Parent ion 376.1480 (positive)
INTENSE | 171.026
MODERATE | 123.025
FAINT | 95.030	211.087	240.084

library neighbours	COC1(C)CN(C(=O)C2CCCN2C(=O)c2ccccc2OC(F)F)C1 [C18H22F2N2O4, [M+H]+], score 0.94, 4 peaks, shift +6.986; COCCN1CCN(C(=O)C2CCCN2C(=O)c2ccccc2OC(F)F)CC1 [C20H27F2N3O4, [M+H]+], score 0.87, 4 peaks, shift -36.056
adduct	[M+H]+
neutral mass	375.1394
candidate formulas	C14H22F5N3OS (+0.9 ppm), C19H19F2N3O3 (+3.4 ppm), C11H23F2N5O5S (+5.1 ppm), C14H17F4N7O (-6.3 ppm); 98 CHNOPSFCl formulas within 10 ppm
formula	C19H19F2N3O3
precursor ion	C19H20F2N3O3+
smiles	O=C(NCc1ccccn1)C1CCCN1C(=O)c1ccccc1OC(F)F
instrument	Bruker timsTOF Pro 2
collision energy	40 eV
